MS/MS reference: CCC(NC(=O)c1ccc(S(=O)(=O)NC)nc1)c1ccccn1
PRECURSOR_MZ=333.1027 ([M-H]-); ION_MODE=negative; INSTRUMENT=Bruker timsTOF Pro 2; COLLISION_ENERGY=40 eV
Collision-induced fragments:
93.997 = 100 "CH4NO2S-", 64.970 = 13 "HO2S-", 171.023 = 13 "C6H7N2O2S-", 226.061 = 5, 63.962 = 5 "O2S-"
